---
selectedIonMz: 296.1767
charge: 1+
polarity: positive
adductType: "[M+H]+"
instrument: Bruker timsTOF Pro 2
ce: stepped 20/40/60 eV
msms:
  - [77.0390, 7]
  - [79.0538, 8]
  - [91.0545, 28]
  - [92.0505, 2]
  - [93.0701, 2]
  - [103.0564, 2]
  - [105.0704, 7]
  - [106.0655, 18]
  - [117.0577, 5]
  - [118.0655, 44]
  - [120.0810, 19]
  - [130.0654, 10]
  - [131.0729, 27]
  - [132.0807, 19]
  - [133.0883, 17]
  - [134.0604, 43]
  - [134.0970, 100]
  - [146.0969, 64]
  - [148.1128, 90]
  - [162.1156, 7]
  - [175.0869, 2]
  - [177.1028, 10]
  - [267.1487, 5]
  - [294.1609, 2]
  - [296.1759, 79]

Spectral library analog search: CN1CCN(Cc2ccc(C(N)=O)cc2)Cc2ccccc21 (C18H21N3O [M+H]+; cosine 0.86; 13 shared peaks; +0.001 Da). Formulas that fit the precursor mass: C15H22FN3O2 (-0.6 ppm), C18H21N3O (+3.3 ppm), C12H23F2N3O3 (-4.5 ppm), C8H19F2N9O (+4.6 ppm), C13H27FNO3P (-6.2 ppm); 14 CHNOPSFCl formulas within 10 ppm. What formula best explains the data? C18H21N3O. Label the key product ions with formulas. 148.1128 C10H14N+; 146.0969 C10H12N+; 134.0970 C9H12N+; 134.0604 C8H8NO+; 118.0655 C8H8N+. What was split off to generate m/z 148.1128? C8H8N2O. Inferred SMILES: CN1CCN(Cc2cccc(C(N)=O)c2)Cc2ccccc21.
